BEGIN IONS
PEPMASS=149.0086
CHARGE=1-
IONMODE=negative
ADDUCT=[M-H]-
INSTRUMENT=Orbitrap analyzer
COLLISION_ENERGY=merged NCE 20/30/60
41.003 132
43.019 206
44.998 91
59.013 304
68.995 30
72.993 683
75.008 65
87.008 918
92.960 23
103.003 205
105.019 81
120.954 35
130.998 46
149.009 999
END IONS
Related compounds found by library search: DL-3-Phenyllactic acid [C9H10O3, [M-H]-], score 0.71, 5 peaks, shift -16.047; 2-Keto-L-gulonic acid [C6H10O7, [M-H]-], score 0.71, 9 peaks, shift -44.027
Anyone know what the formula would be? C4H6O6
Major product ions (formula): 87.008 C3H3O3-; 72.993 C2HO3-; 59.013 C2H3O2-
How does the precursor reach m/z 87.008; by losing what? CH2O3
Any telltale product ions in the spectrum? 59.013 = acetate or sugar cross-ring ion
Classification: Organic oxygen compounds > Organooxygen compounds > Carbohydrates and carbohydrate conjugates
NP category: Fatty acids > Fatty Acids and Conjugates
Functional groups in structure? carboxylic acid; alcohol
Exam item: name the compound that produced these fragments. Tartaric acid
Assigned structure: O=C(O)C(O)C(O)C(=O)O
Known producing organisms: Punica granatum, Vitis vinifera and others
